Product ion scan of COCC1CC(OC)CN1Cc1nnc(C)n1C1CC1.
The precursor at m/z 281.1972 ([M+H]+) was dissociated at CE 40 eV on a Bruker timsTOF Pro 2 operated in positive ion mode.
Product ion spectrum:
w (<5%): 97.0654 [C6H9O+]
m (5-30%): 94.0657 [C6H8N+] 96.0813 [C6H10N+] 128.1076 [C7H14NO+] 126.0923 [C7H12NO+] 86.0605 [C4H8NO+]
s (>30%): 158.1182 [C8H16NO2+]
CCS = 164.1
